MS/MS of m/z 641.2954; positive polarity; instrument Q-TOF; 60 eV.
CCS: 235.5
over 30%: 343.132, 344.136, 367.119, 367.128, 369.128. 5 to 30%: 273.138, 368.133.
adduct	[2M+H]+
formula	C16H18F2N4O
rdbe	9
